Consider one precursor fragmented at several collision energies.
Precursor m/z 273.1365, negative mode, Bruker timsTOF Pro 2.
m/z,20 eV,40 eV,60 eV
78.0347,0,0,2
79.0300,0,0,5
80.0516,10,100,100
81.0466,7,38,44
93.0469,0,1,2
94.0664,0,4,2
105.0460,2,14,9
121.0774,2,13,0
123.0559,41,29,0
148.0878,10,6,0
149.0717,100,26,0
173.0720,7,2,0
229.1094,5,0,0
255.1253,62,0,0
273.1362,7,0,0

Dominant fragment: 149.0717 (C8H9N2O-) at low energy, 80.0516 (C5H6N-) at high energy.
Fragmented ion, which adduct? [M-H]-. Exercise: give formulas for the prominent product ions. 255.1253 C14H15N4O-; 149.0717 C8H9N2O-; 123.0559 C6H7N2O-; 121.0774 C7H9N2-; 105.0460 C6H5N2-; 81.0466 C4H5N2-; 80.0516 C5H6N-. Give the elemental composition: C14H18N4O2. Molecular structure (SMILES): Cc1cnn(C2C(O)CC2NC(=O)c2[nH]ccc2C)c1. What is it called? N-[(1S,2R,3R)-3-hydroxy-2-(4-methyl-1H-pyrazol-1-yl)cyclobutyl]-3-methyl-1H-pyrrole-2-carboxamide.
